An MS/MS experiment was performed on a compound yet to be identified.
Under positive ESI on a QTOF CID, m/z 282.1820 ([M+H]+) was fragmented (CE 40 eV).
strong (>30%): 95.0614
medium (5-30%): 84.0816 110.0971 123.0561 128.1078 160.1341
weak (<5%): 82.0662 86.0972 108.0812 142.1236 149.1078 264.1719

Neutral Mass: 281.1739
Precursor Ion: C14H24N3O3+
Fragments: 160.1341 C8H18NO2+; 128.1078 C7H14NO+; 123.0561 C6H7N2O+; 95.0614 C5H7N2+; 84.0816 C5H10N+
Formula: C14H23N3O3
Rdbe: 5
Groups: amide, methoxy, morpholine, pyrazole
Smiles: Cn1ccc(CC(=O)N2CC(COC)OC(C)(C)C2)n1
Name: 1-[6-(methoxymethyl)-2,2-dimethylmorpholin-4-yl]-2-(1-methyl-1H-pyrazol-3-yl)ethan-1-one
